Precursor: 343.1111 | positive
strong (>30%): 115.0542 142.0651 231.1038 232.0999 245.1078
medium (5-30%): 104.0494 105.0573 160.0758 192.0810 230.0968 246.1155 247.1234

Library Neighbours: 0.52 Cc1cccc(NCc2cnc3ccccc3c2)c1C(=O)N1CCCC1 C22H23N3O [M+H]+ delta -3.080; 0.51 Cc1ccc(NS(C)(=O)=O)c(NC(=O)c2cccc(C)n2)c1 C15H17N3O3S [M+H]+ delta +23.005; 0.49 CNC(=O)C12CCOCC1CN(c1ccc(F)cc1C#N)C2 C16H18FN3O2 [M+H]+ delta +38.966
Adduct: [M+H]+
Formula: C18H18N2O3S
Fragments: 142.0651 C10H8N+; 105.0573 C7H7N+; 104.0494 C7H6N+
Rdbe: 11
Smiles: COCc1ccccc1NS(=O)(=O)c1cccc2cc(C)cnc12
Instrument: Orbitrap ID-X
Collision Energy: NCE 60
